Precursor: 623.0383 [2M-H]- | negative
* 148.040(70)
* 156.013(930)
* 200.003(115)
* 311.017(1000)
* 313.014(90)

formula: C12H12N2O4S2
precursor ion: C24H23N4O8S4-
fragments: 200.003 C7H6NO4S-; 156.013 C6H6NO2S-
smiles: Cc1ncc(CNS(=O)(=O)c2ccc(C(=O)O)cc2)s1
instrument: Bruker timsTOF Pro 2
collision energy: 40 eV
ccs: 281.8
